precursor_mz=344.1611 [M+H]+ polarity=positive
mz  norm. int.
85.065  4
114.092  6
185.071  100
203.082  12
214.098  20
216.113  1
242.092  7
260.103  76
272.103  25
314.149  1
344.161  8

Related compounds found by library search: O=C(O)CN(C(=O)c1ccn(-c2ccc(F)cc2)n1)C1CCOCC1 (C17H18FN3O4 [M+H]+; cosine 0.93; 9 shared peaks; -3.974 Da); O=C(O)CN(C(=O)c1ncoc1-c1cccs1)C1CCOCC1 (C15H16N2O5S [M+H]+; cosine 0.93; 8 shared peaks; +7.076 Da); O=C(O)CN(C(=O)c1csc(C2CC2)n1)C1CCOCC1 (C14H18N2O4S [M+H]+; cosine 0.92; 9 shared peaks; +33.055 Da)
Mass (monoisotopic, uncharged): 343.1532
Which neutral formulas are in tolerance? C18H21N3O4 (+1.8 ppm), C13H30ClN3OS2 (+5.7 ppm), C18H24ClF2NO (+6.9 ppm), C17H24F2NO2P (+7.4 ppm), C23H21NO2 (-9.9 ppm); 50 CHNOPSFCl formulas within 10 ppm
Q: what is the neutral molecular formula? C18H21N3O4
Assign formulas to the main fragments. 272.103 C14H14N3O3+, 260.103 C13H14N3O3+, 242.092 C13H12N3O2+, 214.098 C12H12N3O+, 185.071 C11H9N2O+, 114.092 C6H12NO+, 85.065 C5H9O+
What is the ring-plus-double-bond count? 10
Q: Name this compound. 2-{1-[3-(4-methylphenyl)-1H-pyrazol-5-yl]-N-(oxan-4-yl)formamido}acetic acid
Proposed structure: c1(C(=O)N(CC(=O)O)C2CCOCC2)cc(-c2ccc(C)cc2)n[nH]1
Instrument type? Bruker timsTOF Pro 2
Which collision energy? 20 eV
Collision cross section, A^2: 276.6
